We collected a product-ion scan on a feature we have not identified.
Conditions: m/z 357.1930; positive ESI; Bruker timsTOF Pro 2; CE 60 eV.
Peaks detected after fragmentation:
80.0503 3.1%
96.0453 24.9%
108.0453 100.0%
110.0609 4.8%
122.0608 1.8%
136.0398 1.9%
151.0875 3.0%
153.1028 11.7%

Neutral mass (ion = [M+H]+): 357.1930 - 1.0073 = 356.1857 Da.
Exam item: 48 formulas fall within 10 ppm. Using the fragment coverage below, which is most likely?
C12H24N10OS +0.6 ppm, 100%
C16H25FN4O4 -0.7 ppm, 100%
C19H24N4O3 +2.5 ppm, 100%
Coverage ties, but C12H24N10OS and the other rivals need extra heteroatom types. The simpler C19H24N4O3 is right (+2.5 ppm; RDBE 10).
Proposed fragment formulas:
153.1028 C8H13N2O+, loss of C11H12N2O2
110.0609 C6H8NO+, loss of C13H17N3O2
108.0453 C6H6NO+, loss of C13H19N3O2
96.0453 C5H6NO+, loss of C14H19N3O2
80.0503 C5H6N+, loss of C14H19N3O3
Compound: CN(C)Cc1cc(OC2CCN(C(=O)c3cccc(=O)n3C)C2)ccn1; Formula: C19H24N4O3
